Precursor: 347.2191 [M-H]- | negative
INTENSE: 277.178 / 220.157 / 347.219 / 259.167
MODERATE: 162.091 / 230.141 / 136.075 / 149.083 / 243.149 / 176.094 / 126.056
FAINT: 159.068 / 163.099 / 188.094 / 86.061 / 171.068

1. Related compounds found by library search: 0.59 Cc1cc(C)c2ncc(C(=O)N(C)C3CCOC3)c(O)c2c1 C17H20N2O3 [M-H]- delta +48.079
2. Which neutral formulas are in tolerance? C16H32N2O6 (+1.0 ppm), C17H28N6O2 (-2.9 ppm), C19H37ClOS (+2.9 ppm), C25H29F (+3.0 ppm), C17H30F6 (+3.5 ppm); 13 CHNOPSFCl formulas within 5 ppm
3. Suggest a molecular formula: C17H28N6O2
4. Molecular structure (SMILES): CCCC(=O)NCC(=O)Nc1c(C)nc(N2CCN(C)CC2)nc1C
5. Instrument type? Orbitrap ID-X, MSn scans merged into one pseudo-MS2
6. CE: merged NCE 20/40/45/60
